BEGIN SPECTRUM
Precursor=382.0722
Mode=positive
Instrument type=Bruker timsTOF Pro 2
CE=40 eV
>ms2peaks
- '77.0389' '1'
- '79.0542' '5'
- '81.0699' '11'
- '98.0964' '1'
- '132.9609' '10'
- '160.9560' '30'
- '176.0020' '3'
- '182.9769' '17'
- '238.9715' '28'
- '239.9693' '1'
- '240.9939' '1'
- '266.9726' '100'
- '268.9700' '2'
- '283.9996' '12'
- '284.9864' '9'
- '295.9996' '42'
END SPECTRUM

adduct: [M+H]+
neutral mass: 381.0647
precursor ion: C17H18Cl2N3O3+
fragments: 295.9996 C12H8Cl2N3O2+; 283.9996 C11H8Cl2N3O2+; 266.9726 C11H5Cl2N2O2+; 160.9560 C6H3Cl2O+; 81.0699 C6H9+
formula: C17H17Cl2N3O3
rdbe: 10
groups: amide, alcohol, benzene ring, piperidine, aryl chloride
smiles: CC1(O)CCN(C(=O)c2ccc(Oc3cccc(Cl)c3Cl)nn2)CC1
